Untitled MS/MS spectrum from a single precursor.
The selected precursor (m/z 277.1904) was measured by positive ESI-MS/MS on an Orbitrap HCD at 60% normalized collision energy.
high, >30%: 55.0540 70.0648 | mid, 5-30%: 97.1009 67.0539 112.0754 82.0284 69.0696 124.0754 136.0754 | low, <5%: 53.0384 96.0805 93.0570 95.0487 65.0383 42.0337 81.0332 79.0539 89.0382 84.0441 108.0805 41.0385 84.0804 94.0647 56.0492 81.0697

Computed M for [M+H]+: 277.1904 - 1.0073 = 276.1831
Tolerance 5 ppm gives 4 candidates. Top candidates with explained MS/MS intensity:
C16H24N2O2 -2.4 ppm, 100%
C9H21FN8O +3.2 ppm, 97%
C9H24N8S -4.9 ppm, 86%
Parsimony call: C16H24N2O2 (-2.4 ppm, RDBE 6) beats C9H21FN8O, which covers the fragments equally but needs more heteroatom kinds.
Main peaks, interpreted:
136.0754 C8H10NO+, loss of C8H15NO
124.0754 C7H10NO+, loss of C9H15NO
112.0754 C6H10NO+, loss of C10H15NO
97.1009 C7H13+, loss of C9H12N2O2
82.0284 C4H4NO+, loss of C12H21NO
70.0648 C4H8N+, loss of C12H17NO2; pyrrolinium (proline/pyrrolidine immonium)
69.0696 C5H9+, loss of C11H16N2O2
67.0539 C5H7+, loss of C11H18N2O2
55.0540 C4H7+, loss of C12H18N2O2
Substructures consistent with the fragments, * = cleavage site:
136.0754 *CCCC(*)c1cc(C)no1
124.0754 *CCC(*)c1cc(C)no1
112.0754 *CC(*)c1cc(C)no1
97.1009 *C1CCCCCC1
This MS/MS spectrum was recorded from C1CCC(c2cc(C)no2)N1C(=O)C1CCCCCC1, which has the formula C16H24N2O2.
